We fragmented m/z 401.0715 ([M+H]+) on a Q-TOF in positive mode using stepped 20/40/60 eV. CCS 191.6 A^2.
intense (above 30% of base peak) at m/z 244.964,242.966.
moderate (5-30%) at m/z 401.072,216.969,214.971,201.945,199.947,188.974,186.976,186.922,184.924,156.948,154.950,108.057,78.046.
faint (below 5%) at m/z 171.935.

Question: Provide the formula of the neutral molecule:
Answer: C16H21BrN2O5
Question: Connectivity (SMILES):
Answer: O=C(c1cc(OC)c(Br)c(OC)c1)N1CCN(C(=O)OCC)CC1
